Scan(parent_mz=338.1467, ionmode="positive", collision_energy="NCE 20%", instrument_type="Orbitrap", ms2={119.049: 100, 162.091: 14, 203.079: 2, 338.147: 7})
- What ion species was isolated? [M+H]+
- Elemental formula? C17H18F3N3O
- Major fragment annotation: 162.091 C10H12NO+, 119.049 C8H7O+
- Which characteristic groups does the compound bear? amide; benzene ring; pyrazole; trifluoromethyl
- Structure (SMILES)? Cc1ccccc1C(=O)NCCn1nc(C(F)(F)F)cc1C1CC1
